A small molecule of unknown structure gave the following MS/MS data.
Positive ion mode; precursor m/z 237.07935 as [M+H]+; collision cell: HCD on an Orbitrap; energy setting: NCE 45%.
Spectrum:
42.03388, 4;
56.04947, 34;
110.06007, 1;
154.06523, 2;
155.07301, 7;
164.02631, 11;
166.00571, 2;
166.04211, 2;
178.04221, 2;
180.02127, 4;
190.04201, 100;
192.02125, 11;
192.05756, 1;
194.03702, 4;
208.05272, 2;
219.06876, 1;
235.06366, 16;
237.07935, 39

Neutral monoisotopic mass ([M+H]+): 237.07935 - 1.0073 = 236.0721 Da
Accurate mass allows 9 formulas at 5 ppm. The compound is C12H13ClN2O (+1.8 ppm, 7 rings plus double bonds).
The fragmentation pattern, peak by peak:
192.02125 C10H7ClNO+, loss of C2H7N
190.04201 C11H9ClN+, loss of CH5NO
164.02631 C9H7ClN+, loss of C3H7NO
155.07301 C11H9N+, loss of CH5ClNO
56.04947 C3H6N+, loss of C9H8ClNO
Answer: C12H13ClN2O, c1cc(Cl)cc2c1C1(CCNCC1)C(=O)N2
